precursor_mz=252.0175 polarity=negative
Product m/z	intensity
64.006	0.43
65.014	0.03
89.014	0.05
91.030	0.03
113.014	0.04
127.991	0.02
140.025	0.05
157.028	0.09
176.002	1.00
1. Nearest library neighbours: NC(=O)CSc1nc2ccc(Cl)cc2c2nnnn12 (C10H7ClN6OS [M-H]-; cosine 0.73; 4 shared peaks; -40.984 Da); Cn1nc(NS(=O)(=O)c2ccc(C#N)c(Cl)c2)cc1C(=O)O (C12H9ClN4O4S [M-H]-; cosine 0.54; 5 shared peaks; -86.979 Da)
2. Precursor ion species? [M-H]-
3. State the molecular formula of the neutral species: C10H8ClN3O3
4. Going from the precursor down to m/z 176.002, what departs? C2H4O3
5. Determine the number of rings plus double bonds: 8
6. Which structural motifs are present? carboxylic acid, methoxy, pyridine, pyrazole, aryl chloride
7. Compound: 1-(3-chloropyridin-2-yl)-3-methoxy-1H-pyrazole-5-carboxylic acid
8. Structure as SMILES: COc1cc(C(=O)O)n(-c2ncccc2Cl)n1
9. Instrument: Orbitrap ID-X, MSn scans merged into one pseudo-MS2
10. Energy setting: stepped or merged NCE 15/20/40/60
